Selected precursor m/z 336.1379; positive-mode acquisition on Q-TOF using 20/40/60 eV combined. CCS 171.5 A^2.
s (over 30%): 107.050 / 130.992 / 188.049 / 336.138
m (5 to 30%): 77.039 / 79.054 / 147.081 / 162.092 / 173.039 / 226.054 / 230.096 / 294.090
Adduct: [M+H]+
Formula: C16H21N3O3S
Fragments: 294.090 C13H16N3O3S+, 230.096 C9H16N3O2S+, 226.054 C10H12NO3S+, 147.081 C10H11O+, 130.992 C3H3N2O2S+, 107.050 C7H7O+, 79.054 C6H7+, 77.039 C6H5+
Smiles: CC(C)n1cc(S(=O)(=O)N2Cc3ccccc3OC(C)C2)cn1
